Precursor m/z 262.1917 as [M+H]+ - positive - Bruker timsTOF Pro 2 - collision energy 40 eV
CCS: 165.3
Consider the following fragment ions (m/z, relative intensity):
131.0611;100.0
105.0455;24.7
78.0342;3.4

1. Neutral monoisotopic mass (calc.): 261.1841
2. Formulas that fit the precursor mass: C15H23N3O (+1.2 ppm), C13H28NO2P (-5.1 ppm), C14H28ClNO (-5.8 ppm), C8H20FN9 (+7.1 ppm); 5 CHNOPSFCl formulas within 10 ppm
3. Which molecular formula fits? C15H23N3O
4. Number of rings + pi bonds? 6
5. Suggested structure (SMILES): CC(C)(C)CC(O)CNCc1cn2ccccc2n1
